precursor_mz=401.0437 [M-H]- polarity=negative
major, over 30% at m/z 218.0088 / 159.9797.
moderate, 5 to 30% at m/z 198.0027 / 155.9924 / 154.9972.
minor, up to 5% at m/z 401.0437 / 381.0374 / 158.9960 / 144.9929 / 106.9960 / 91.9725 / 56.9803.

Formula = C16H16F2N2O4S2
Rdbe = 9
Class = Benzene and substituted derivatives / Benzenesulfonamides
Smiles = NC(=O)COc1c(F)cc(SCCNS(=O)(=O)c2ccccc2)cc1F
Name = PEPA
Instrument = Orbitrap ID-X, MSn scans merged into one pseudo-MS2
Collision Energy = merged NCE 15/20/40/60
